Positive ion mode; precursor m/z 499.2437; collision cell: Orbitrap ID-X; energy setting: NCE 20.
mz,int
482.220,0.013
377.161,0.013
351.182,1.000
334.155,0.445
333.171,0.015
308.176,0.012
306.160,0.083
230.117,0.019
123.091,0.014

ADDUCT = [M+H]+
FORMULA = C28H30N6O3
PRECURSOR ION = C28H31N6O3+
FRAGMENTS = 351.182 C20H23N4O2+; 334.155 C20H20N3O2+; 306.160 C19H20N3O+
GROUPS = lactam, ketone, aniline nitrogen, urea, benzene ring, pyridine
NAME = Sograzepide
SMILES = CNc1cccc(NC(=O)NC2N=C(c3ccccn3)c3ccccc3N(CC(=O)C(C)(C)C)C2=O)c1
